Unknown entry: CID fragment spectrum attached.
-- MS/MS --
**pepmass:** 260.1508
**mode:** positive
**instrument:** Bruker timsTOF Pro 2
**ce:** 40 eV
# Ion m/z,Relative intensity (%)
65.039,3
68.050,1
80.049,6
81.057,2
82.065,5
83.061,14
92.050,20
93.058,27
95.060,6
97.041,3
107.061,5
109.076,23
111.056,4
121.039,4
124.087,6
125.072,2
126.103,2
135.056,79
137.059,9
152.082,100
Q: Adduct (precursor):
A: [M+H]+
Q: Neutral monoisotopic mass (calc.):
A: 259.1433
Q: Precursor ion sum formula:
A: C13H18N5O+
Q: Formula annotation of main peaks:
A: 152.082 C7H10N3O+, 137.059 C6H7N3O+, 135.056 C7H7N2O+, 124.087 C6H10N3+, 109.076 C6H9N2+, 93.058 C6H7N+, 92.050 C6H6N+, 80.049 C5H6N+
Q: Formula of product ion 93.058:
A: C6H7N+
Q: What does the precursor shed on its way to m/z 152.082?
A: C6H8N2
Q: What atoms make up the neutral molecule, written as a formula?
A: C13H17N5O
Q: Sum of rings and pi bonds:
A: 8
Q: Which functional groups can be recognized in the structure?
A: urea, pyridine, pyrazole
Q: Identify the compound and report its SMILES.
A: Cc1nn(C)c(C)c1NC(=O)NCc1cccnc1
